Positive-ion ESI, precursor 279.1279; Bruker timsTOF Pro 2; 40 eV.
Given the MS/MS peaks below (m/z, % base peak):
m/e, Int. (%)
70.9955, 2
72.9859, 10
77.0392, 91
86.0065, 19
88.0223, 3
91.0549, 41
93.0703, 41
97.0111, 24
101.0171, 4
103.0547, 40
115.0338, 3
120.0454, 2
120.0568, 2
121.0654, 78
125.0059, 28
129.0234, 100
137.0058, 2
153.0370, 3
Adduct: [M+H]+
Fragments: 129.0234 C3H5N4S+, 121.0654 C8H9O+, 93.0703 C7H9+, 91.0549 C7H7+, 77.0392 C6H5+
Diagnostic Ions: 77.0392 = phenyl
Formula: C13H18N4OS
Rdbe: 7
Groups: thioether; benzene ring
Smiles: CC(C)Cn1nnnc1SCCOc1ccccc1
